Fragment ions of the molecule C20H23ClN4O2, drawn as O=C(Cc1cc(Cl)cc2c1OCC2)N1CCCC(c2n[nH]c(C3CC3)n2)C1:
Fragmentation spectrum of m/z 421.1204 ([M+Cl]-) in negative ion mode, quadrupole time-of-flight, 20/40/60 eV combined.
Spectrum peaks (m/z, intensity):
147.0788 = 5
191.1298 = 100 [C10H15N4-]
193.0043 = 3
385.1447 = 98 [C20H22ClN4O2-]
Ion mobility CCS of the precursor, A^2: 285.8
